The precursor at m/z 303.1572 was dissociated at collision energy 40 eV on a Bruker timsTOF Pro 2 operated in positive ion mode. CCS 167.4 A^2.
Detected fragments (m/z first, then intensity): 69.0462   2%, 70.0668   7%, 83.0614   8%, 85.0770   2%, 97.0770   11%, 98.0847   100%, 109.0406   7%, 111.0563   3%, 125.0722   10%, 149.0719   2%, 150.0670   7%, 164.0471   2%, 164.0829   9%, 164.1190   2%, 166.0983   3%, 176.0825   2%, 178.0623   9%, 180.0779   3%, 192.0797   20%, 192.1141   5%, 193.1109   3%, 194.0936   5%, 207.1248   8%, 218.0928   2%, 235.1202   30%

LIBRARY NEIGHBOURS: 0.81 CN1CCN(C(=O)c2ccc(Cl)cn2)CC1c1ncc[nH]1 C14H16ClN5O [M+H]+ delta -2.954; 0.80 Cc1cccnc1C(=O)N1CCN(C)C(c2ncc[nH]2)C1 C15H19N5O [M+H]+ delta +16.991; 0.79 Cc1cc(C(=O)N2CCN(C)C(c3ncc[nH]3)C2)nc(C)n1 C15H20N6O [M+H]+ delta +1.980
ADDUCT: [M+H]+
CANDIDATE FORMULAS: C14H18N6O2 (+2.6 ppm), C13H22N2O6 (+7.1 ppm), C9H16F2N10 (-9.3 ppm); 31 CHNOPSFCl formulas within 10 ppm
FORMULA: C14H18N6O2
PRECURSOR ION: C14H19N6O2+
FRAGMENTS: 235.1202 C11H15N4O2+, 98.0847 C5H10N2+, 97.0770 C5H9N2+
RDBE: 9
SMILES: Cc1cc(C(=O)N2CCN(C)C(c3ncc[nH]3)C2)nc(O)n1
